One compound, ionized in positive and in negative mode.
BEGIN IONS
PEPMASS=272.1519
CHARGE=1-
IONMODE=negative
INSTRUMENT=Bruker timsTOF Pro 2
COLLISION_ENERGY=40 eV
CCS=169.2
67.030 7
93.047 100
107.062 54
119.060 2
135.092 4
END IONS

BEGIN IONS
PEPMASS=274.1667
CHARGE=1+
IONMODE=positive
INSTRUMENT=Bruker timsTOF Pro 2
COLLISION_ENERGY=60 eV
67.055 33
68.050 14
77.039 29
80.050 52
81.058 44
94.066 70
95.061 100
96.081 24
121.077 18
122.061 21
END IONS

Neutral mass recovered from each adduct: 273.1592 from 272.1519 as [M-H]-, 273.1594 from 274.1667 as [M+H]+.
formula	C14H19N5O
fragments	from the [M+H]+ precursor, 121.077 C7H9N2+, 95.061 C5H7N2+, 80.050 C5H6N+
smiles	Cc1ncc(C(=O)NC(C)c2cn[nH]c2)c(C(C)C)n1
